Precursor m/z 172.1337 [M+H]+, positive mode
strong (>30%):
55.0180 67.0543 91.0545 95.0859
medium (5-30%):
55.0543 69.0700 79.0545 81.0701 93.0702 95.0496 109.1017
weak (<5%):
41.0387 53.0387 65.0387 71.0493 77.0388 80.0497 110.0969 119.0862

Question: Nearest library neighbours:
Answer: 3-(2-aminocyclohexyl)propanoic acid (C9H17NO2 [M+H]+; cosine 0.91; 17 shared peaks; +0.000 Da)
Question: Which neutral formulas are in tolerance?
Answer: C9H17NO2 (+2.9 ppm)
Question: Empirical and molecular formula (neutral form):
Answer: C9H17NO2
Question: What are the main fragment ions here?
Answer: 95.0859 C7H11+; 95.0496 C6H7O+; 93.0702 C7H9+; 81.0701 C6H9+; 69.0700 C5H9+; 67.0543 C5H7+; 55.0543 C4H7+; 55.0180 C3H3O+
Question: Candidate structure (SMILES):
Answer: NCC1(CC(=O)O)CCCCC1
Question: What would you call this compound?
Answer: gabapentin
Question: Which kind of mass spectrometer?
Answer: Orbitrap ID-X
Question: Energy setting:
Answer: 60% (normalized)
